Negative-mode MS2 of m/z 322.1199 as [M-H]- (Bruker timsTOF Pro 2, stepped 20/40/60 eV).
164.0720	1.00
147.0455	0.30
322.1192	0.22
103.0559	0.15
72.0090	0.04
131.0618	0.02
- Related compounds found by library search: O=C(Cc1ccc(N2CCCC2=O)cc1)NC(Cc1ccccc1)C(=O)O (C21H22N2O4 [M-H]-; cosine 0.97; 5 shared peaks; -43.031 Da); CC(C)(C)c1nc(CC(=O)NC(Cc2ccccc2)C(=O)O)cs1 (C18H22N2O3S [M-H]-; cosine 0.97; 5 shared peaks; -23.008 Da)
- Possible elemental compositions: C9H19FN7O3P (+0.2 ppm), C18H17N3O3 (+0.6 ppm), C15H21ClF3NO (+2.5 ppm), C11H22FN5OS2 (+6.8 ppm); 43 CHNOPSFCl formulas within 10 ppm
- What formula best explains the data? C18H17N3O3
- Give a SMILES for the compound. O=C(Cc1cn2ccccc2n1)NC(Cc1ccccc1)C(=O)O
- Title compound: (2R)-2-(2-{imidazo[1,2-a]pyridin-2-yl}acetamido)-3-phenylpropanoic acid
